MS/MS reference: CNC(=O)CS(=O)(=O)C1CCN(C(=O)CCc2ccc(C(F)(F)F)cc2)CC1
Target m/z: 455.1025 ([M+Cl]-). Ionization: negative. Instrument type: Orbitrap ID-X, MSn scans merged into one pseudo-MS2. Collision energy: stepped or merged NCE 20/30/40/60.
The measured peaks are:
41.0031	8
56.0141	2
63.9623	26
64.9702	7
72.0454	100
78.9858	35
93.9968	47
134.9996	2
136.0074	45
419.1265	54
455.1033	18
